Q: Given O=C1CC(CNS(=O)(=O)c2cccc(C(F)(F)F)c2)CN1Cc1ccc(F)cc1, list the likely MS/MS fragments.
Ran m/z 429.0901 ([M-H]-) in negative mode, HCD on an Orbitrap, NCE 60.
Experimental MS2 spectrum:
64.970=88 "HO2S-"; 81.022=38 "C4H3NO-"; 145.026=108 "C7H4F3-"; 160.037=850; 161.021=32; 208.988=83; 221.109=25; 223.999=999
